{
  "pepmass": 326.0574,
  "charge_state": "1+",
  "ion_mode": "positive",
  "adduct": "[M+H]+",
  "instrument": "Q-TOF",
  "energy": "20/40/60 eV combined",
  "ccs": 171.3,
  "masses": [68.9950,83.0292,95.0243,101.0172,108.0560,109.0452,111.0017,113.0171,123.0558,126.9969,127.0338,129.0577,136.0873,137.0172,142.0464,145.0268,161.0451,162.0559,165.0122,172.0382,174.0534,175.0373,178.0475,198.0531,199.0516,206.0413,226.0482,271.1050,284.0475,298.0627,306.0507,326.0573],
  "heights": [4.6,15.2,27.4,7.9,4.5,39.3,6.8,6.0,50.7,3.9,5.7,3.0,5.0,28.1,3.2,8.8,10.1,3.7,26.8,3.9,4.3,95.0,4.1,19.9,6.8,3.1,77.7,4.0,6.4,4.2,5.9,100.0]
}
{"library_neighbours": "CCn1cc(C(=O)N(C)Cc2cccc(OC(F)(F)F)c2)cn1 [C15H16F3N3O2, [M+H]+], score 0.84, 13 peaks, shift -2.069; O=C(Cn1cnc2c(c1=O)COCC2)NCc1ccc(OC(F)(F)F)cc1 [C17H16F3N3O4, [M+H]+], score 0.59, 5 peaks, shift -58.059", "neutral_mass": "325.0497", "formula": "C14H10F3N3OS", "fragments": "165.0122 C7H5N2OS+, 137.0172 C6H5N2S+, 109.0452 C7H6F+", "groups": "aniline nitrogen, benzene ring, thiazole, pyrimidine, trifluoromethyl", "smiles": "O=c1cc(CNc2ccc(C(F)(F)F)cc2)nc2sccn12"}
